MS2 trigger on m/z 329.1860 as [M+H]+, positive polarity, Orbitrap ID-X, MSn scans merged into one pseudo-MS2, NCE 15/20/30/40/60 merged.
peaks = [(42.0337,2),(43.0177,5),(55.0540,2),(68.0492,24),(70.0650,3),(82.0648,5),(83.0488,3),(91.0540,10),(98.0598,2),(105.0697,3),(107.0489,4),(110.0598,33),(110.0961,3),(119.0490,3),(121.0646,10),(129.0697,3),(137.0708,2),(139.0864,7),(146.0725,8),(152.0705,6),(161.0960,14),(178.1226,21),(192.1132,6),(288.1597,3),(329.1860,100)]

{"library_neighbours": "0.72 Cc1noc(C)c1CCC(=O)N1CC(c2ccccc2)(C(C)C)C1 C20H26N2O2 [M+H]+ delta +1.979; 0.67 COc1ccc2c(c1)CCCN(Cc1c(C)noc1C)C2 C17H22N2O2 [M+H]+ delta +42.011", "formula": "C19H24N2O3", "smiles": "C(CC(=O)N1CCC(c2ccc(OC)cc2)C1)c1c(C)noc1C"}
